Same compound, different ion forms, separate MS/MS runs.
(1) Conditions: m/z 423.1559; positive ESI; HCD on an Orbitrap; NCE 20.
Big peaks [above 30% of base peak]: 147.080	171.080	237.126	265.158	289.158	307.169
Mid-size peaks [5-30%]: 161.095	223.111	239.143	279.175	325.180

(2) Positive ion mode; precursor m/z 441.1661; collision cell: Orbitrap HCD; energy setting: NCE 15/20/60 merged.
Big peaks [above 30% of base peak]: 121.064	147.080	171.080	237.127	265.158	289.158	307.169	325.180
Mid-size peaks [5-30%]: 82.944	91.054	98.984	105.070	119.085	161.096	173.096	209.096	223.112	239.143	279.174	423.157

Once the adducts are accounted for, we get 440.1592 from 423.1559 as [M+H-H2O]+, 440.1588 from 441.1661 as [M+H]+.
{"formula": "C21H29O8P", "fragments": "from the [M+H]+ precursor, 325.180 C21H25O3+; 307.169 C21H23O2+; 289.158 C21H21O+; 147.080 C10H11O+; 121.064 C8H9O+", "class": "Lipids and lipid-like molecules > Steroids and steroid derivatives > Pregnane steroids", "smiles": "CC12C=CC(=O)C=C1CCC1C2C(O)CC2(C)C1CCC2(O)C(=O)COP(=O)(O)O", "name": "Prednisolone phosphate"}
